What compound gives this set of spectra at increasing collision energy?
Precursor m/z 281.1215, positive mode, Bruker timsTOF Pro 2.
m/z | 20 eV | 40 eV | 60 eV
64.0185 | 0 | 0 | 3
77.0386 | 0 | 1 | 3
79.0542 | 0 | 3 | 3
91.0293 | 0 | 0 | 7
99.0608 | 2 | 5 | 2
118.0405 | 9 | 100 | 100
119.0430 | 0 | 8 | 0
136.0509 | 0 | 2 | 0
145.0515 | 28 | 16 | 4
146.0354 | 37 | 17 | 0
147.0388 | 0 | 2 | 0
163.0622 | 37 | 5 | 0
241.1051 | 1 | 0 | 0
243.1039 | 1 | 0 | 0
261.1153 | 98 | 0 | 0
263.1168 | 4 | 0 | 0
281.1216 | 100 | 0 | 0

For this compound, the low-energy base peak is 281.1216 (C13H15F2N4O+) and the high-energy base peak is 118.0405 (C6H4N3+).
1. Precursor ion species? [M+H]+
2. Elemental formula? C13H14F2N4O
3. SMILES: O=C(NC1CCC(F)(F)CC1)c1ccc2nc[nH]c2n1
4. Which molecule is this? N-(4,4-difluorocyclohexyl)-3H-imidazo[4,5-b]pyridine-5-carboxamide
